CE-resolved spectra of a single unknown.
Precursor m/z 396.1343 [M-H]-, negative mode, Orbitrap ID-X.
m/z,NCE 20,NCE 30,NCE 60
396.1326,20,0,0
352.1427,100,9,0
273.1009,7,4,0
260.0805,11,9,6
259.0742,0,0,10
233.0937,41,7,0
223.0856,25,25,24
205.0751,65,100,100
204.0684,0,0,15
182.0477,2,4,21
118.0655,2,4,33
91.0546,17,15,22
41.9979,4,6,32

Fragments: 352.1427 C23H18N3O-; 260.0805 C16H10N3O-; 182.0477 C11H6N2O-; 118.0655 C8H8N-; 91.0546 C7H7-; 41.9979 CNO-
Formula: C24H19N3O3
Class: Amino acids, peptides, and analogues
Smiles: O=C(NC(Cc1ccccc1)C(=O)O)c1cc(-c2ccccn2)nc2ccccc12
